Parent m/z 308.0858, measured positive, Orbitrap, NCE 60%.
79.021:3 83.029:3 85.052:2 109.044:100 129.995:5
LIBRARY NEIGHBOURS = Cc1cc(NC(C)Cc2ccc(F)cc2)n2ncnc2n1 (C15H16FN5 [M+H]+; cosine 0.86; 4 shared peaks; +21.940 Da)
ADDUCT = [M+H]+
CANDIDATE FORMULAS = C11H12F3N3O4 (+1.7 ppm), C14H14FN3O2S (-1.8 ppm), C8H14ClN7O4 (-3.4 ppm), C9H17F4N3S2 (-4.8 ppm); 26 CHNOPSFCl formulas within 5 ppm
FORMULA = C14H14FN3O2S
FRAGMENTS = 109.044 C7H6F+
SMILES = CCNC(=O)c1nc(C(=O)NCc2ccccc2F)cs1
